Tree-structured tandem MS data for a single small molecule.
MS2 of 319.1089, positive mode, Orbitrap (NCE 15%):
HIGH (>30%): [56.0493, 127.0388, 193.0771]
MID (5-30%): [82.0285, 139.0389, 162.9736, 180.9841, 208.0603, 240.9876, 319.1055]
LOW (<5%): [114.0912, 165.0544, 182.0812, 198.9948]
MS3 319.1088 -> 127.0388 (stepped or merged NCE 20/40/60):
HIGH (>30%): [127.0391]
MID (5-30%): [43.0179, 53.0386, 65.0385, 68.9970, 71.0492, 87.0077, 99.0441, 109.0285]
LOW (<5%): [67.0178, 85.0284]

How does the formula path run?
C16H16FN2O4+ -(C10H9FN2O)-> C6H7O3+
adduct: [M+H]+
formula: C16H15FN2O4
smiles: Cc1cc(OC2CN(C(=O)Nc3ccccc3F)C2)cc(=O)o1
